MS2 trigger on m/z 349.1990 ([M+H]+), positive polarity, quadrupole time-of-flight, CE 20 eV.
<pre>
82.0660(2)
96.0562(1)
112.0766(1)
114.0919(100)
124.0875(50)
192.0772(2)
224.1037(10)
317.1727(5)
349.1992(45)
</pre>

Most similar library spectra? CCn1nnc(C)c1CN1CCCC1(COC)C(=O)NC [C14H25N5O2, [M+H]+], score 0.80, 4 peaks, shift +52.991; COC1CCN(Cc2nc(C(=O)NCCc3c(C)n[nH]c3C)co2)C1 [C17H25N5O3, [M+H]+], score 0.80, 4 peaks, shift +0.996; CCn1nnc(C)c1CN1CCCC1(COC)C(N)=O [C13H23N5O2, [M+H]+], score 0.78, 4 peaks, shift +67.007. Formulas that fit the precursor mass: C16H29F5S (+2.0 ppm), C16H24N6O3 (+2.1 ppm), C11H24F4N6O2 (+5.8 ppm), C21H32S2 (-8.1 ppm); 37 CHNOPSFCl formulas within 10 ppm. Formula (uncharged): C16H24N6O3. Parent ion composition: C16H25N6O3+. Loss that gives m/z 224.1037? C6H11N3. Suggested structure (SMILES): CCn1nc(C)c(CNC(=O)c2coc(CN3CCC(OC)C3)n2)n1.
